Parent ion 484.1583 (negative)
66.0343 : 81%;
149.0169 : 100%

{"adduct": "[M+Cl]-", "formula": "C24H27N5O2S", "smiles": "O=C(c1cc(-c2cccs2)[nH]n1)N1CCCN(C2CCN(Cc3ccccc3)C2=O)CC1", "name": "1-BENZYL-3-{4-[3-(THIOPHEN-2-YL)-1H-PYRAZOLE-5-CARBONYL]-1,4-DIAZEPAN-1-YL}PYRROLIDIN-2-ONE", "instrument": "Orbitrap ID-X", "collision_energy": "60% (normalized)"}
